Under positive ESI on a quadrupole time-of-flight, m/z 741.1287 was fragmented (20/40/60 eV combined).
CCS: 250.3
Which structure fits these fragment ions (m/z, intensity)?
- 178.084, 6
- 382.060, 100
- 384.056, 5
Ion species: [2M+Na]+. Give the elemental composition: C16H19Cl2NO4. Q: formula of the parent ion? C32H38Cl4N2NaO8+. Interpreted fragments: 178.084 C8H13NNaO2+. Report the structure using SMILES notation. O=C(O)CCN(C(=O)Cc1c(Cl)cccc1Cl)C1CCOCC1.
